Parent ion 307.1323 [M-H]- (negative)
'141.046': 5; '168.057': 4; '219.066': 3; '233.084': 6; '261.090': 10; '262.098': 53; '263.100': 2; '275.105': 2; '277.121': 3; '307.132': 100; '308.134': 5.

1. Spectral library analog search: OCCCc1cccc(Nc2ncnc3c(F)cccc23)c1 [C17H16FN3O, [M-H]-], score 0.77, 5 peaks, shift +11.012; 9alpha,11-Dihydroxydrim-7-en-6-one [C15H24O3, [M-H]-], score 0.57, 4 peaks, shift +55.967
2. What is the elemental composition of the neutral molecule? C16H16N6O
3. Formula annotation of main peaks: 277.121 C15H13N6-, 261.090 C14H9N6-, 141.046 C9H5N2-
4. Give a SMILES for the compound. Cc1cc(Nc2ccc3c(ccn3CCO)c2)n2ncnc2n1
5. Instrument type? Bruker timsTOF Pro 2
6. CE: 20/40/60 eV combined
7. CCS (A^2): 181.4
